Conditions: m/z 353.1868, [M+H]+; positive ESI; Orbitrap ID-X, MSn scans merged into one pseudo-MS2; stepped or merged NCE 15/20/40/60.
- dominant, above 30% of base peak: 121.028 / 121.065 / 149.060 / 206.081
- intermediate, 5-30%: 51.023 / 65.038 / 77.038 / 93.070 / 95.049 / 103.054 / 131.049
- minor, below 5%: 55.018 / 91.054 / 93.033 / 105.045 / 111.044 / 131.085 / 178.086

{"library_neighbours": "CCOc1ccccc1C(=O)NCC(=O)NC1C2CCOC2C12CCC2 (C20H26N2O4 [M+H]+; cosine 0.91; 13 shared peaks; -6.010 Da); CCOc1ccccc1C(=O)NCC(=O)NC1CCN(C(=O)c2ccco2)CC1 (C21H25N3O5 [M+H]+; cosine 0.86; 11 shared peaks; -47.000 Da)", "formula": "C21H24N2O3", "diagnostic_ions": "91.054 = benzyl/tropylium, 77.038 = phenyl", "groups": "amide; benzene ring", "smiles": "CCOc1ccccc1C(=O)NCC(=O)NC1CC(c2ccccc2)C1"}
